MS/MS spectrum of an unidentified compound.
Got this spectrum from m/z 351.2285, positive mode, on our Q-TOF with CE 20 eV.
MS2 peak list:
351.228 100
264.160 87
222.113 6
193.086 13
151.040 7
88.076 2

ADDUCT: [M+H]+
PRECURSOR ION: C19H31N2O4+
NEUTRAL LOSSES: C4H9NO (morpholine) to 264.160
FORMULA: C19H30N2O4
RDBE: 6
SMILES: COc1cc(C(=O)NCC(C)(C)N2CCOCC2)ccc1OC(C)C
